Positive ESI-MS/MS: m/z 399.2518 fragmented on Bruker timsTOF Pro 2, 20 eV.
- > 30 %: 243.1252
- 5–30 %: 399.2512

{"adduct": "[M+H]+", "candidate_formulas": "C13H32ClFN10O (+3.0 ppm), C16H36FN4O4P (-3.3 ppm), C21H30N6O2 (+3.8 ppm), C17H35FN2O7 (+4.3 ppm); 56 CHNOPSFCl formulas within 10 ppm", "formula": "C21H30N6O2", "fragments": "243.1252 C13H15N4O+", "smiles": "CC(=O)N1CCC(CN(C)C(=O)c2cn(-c3nc(C)cc(C)n3)nc2C(C)C)C1"}
